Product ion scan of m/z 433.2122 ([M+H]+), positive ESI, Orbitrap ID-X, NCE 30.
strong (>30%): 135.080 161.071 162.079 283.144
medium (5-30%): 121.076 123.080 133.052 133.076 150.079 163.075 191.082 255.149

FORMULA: C26H28N2O4
GROUPS: amide; benzene ring
SMILES: Cc1cccc(C)c1OCC(=O)Nc1cccc(NC(=O)COc2c(C)cccc2C)c1
